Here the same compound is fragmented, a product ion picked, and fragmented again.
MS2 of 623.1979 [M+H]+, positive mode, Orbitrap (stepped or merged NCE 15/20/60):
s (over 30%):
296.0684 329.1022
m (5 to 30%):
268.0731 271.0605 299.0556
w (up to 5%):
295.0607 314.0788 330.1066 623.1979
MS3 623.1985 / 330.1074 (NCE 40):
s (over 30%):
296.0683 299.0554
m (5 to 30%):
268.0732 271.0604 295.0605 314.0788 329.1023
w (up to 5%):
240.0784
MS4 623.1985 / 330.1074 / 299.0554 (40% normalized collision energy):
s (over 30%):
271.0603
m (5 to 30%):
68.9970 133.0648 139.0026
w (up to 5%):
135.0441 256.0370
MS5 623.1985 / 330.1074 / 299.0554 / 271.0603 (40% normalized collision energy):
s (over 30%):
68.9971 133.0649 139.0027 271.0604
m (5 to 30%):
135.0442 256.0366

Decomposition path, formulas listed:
C29H35O15+, minus C11H17O9 gives C18H18O6+, minus C2H7 gives C16H11O6+, minus CO gives C15H11O5+
Question: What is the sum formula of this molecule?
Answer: C29H34O15
Question: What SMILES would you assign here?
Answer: COc1ccc(-c2coc3c(OC)c(OC)cc(OC4OC(CO)C(O)C(O)C4OC4OCC(O)C(O)C4O)c3c2=O)cc1
